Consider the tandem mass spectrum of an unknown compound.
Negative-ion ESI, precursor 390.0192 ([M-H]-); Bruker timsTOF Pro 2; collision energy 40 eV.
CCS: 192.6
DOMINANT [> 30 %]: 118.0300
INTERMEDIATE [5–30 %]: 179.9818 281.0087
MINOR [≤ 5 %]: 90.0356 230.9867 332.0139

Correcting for [M-H]-, the parent compound comes out at 390.0192 + 1.0073 = 391.0265 Da.
Taking C17H11F2N3O2S2 from the 198 candidates at 10 ppm (+1.0 ppm error, RDBE 13).
Interpretation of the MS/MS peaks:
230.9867 C8H5F2N2S2-, loss of C9H5NO2
179.9818 C7H4N2S2-, loss of C10H6F2NO2
118.0300 C7H4NO-, loss of C10H6F2N2OS2
All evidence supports C17H11F2N3O2S2 with the connectivity N#Cc1ccccc1OCC(=O)Nc1nc2ccc(SC(F)F)cc2s1.
